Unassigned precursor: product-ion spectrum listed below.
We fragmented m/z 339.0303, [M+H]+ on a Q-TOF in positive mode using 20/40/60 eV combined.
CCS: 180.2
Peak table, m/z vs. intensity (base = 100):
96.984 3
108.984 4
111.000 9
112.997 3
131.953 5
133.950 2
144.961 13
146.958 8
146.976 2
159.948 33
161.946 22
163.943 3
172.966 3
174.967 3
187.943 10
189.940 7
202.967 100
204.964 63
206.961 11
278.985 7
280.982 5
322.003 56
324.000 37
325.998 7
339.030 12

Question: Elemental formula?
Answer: C15H12Cl2N2O3
Question: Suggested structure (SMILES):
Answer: C(N)(=O)c1cccc(NC(=O)c2cc(Cl)c(Cl)cc2OC)c1
